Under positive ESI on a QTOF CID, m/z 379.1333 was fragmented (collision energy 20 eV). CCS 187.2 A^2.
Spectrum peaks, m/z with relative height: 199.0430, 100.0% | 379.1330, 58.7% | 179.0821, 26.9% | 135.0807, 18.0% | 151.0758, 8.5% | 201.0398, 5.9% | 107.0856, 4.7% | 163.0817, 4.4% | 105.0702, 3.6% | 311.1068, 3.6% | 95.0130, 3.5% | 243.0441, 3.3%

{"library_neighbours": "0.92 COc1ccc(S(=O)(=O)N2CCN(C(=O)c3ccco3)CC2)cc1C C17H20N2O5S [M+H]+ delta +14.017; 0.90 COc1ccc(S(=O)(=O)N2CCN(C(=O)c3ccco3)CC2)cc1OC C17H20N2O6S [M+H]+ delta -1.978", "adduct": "[M+H]+", "neutral_mass": "378.1249", "formula": "C18H22N2O5S", "smiles": "COc1ccc(S(=O)(=O)N2CCN(C(=O)c3ccco3)CC2)c(C)c1C"}
